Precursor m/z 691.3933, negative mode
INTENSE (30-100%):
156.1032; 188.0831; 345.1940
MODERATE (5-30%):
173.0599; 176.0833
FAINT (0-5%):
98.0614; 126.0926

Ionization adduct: [2M-H]-. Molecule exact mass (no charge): 346.2005. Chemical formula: C18H26N4O3. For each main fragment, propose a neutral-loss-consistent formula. 345.1940 C18H25N4O3-, 188.0831 C10H10N3O-, 176.0833 C9H10N3O-, 156.1032 C8H14NO2-, 98.0614 C5H8NO-. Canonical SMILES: CCC1CC(C(=O)NCc2c(C)nc3c(c2C)c(=O)[nH]n3C)CCO1. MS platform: Bruker timsTOF Pro 2. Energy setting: 60 eV. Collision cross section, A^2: 263.4.
